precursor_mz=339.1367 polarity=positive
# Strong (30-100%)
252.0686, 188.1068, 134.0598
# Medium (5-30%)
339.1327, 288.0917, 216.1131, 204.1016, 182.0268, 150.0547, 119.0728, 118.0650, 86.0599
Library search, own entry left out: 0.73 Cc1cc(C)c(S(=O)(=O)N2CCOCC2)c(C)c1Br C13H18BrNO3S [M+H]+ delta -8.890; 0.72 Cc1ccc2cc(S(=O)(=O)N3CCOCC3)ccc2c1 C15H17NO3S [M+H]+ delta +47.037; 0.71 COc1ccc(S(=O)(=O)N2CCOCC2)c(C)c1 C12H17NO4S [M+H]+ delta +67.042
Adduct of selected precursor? [M+H]+
Possible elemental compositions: C14H24F2N2OS2 (-1.1 ppm), C19H19ClN4 (-1.2 ppm), C16H22N2O4S (-1.8 ppm), C22H17F3 (+3.5 ppm), C20H14N6 (+4.2 ppm); 34 CHNOPSFCl formulas within 5 ppm
Top-ranked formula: C16H22N2O4S
Write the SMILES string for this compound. O=C(C(C)C)N1CCc2cc(S(=O)(=O)N3CCOCC3)ccc21
What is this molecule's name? 2-methyl-1-(5-(morpholinosulfonyl)indolin-1-yl)propan-1-one
Instrument: Orbitrap ID-X
CE: NCE 30%
